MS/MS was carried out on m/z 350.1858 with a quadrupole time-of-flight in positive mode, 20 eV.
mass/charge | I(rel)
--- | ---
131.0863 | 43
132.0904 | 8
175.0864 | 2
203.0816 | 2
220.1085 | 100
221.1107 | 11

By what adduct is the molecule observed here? [M+H]+
Formula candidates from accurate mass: C16H24ClN7 (+1.0 ppm), C21H23N3O2 (-1.4 ppm), C12H25FN7O2P (-1.8 ppm), C10H25F2N5O6 (+3.5 ppm), C11H26F3N5O2S (+7.4 ppm); 36 CHNOPSFCl formulas within 10 ppm
What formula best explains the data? C21H23N3O2
Which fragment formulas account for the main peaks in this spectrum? 220.1085 C11H14N3O2+, 131.0863 C10H11+
Assigned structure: C1(NC(=O)c2cccc(C(=O)N3CCCC3)n2)CCCc2ccccc21
